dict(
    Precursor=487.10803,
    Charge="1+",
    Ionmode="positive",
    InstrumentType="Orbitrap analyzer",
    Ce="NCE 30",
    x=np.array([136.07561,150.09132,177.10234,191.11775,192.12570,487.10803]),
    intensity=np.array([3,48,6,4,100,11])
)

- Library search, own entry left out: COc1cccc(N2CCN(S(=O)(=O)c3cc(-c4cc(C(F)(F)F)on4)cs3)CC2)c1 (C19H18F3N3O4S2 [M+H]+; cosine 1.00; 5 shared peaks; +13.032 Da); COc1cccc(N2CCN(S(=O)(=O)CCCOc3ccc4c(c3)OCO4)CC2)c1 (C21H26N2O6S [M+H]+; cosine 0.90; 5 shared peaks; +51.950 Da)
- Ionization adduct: [M+H]+
- Based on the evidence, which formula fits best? C20H21F3N4O3S2
- Formula, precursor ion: C20H22F3N4O3S2+
- Label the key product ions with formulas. 192.12570 C11H16N2O+; 191.11775 C11H15N2O+; 177.10234 C10H13N2O+; 150.09132 C9H12NO+
- Name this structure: 1-(3-METHOXYPHENYL)-4-({2-METHYL-5-[5-(TRIFLUOROMETHYL)-1H-PYRAZOL-3-YL]THIOPHEN-3-YL}SULFONYL)PIPERAZINE
- Structure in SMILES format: COc1cccc(N2CCN(S(=O)(=O)c3cc(-c4cc(C(F)(F)F)[nH]n4)sc3C)CC2)c1
